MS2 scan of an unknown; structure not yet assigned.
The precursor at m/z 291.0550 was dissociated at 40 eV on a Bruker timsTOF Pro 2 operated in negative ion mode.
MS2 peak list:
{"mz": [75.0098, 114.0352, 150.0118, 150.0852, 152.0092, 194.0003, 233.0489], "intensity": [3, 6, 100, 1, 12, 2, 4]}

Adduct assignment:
[M-H]-
What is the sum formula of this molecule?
C14H13ClN2O3
Functional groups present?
ester; amide; benzene ring; indole; aryl chloride
Output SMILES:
O=C(COC(=O)c1cc2cc(Cl)ccc2[nH]1)NC1CC1
What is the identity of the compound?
(cyclopropylcarbamoyl)methyl 5-chloro-1H-indole-2-carboxylate
